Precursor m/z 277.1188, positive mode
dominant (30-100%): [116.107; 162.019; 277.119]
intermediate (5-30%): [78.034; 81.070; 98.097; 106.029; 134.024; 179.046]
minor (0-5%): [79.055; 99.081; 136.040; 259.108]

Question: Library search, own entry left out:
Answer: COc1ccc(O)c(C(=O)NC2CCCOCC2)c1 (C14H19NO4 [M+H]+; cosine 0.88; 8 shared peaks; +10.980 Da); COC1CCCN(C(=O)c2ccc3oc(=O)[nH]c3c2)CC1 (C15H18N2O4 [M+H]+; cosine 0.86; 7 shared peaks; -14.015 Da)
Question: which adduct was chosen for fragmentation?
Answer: [M+H]+
Question: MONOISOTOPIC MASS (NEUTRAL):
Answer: 276.1110
Question: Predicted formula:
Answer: C14H16N2O4
Question: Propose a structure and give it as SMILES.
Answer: CC1(C)OCCC1NC(=O)c1ccc2oc(=O)[nH]c2c1
Question: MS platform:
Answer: Bruker timsTOF Pro 2
Question: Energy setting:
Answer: stepped 20/40/60 eV
Question: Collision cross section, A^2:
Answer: 164.8
